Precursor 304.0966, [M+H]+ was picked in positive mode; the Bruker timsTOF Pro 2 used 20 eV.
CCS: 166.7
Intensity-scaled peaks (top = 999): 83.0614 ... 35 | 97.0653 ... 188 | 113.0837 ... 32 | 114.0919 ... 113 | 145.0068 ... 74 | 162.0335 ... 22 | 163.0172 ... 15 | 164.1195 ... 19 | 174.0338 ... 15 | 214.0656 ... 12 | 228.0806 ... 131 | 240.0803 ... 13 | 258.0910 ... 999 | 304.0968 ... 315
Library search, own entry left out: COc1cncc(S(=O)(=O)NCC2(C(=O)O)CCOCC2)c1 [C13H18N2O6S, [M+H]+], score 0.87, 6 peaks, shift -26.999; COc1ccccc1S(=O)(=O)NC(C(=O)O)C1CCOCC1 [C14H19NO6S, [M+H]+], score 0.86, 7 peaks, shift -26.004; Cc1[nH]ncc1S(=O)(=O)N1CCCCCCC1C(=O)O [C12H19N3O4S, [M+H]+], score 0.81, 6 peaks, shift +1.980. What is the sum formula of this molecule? C11H17N3O5S. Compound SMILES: Cn1nccc1S(=O)(=O)NC(C(=O)O)C1CCOCC1.
